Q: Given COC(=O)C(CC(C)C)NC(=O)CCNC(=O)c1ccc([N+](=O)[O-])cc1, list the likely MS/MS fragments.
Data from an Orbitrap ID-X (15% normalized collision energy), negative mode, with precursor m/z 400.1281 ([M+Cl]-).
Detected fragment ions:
[
332.1230 → 100 [C16H18N3O5-]
364.1487 → 73 [C17H22N3O6-]
400.1260 → 23
165.0289 → 17
166.0860 → 13 [C9H12NO2-]
]
